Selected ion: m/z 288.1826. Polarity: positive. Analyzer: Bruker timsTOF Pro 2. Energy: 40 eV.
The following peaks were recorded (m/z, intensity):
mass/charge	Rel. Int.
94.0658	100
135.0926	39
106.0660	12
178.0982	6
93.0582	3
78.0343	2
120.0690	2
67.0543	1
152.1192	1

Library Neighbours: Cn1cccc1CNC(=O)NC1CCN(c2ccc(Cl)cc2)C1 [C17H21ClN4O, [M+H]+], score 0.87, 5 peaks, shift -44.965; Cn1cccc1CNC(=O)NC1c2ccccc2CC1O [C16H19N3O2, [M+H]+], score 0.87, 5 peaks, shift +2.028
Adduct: [M+H]+
Formula: C15H21N5O
Fragments: 178.0982 C9H12N3O+; 135.0926 C8H11N2+; 106.0660 C7H8N+; 94.0658 C6H8N+
Smiles: CN(C)c1cccc(CNC(=O)NCc2ccn(C)c2)n1
Name: 1-{[6-(dimethylamino)pyridin-2-yl]methyl}-3-[(1-methyl-1H-pyrrol-3-yl)methyl]urea
